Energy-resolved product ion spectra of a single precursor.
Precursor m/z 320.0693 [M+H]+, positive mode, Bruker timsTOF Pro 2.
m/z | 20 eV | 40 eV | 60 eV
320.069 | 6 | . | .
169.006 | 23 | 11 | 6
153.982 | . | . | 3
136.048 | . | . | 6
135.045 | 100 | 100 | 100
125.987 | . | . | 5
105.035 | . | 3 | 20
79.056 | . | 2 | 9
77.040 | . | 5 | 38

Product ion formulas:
169.006 C8H6ClO2+; 135.045 C8H7O2+; 105.035 C7H5O+; 77.040 C6H5+
Formula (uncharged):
C16H14ClNO4
Any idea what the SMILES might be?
COc1cccc(Cl)c1C(=O)NCc1ccc2c(c1)OCO2
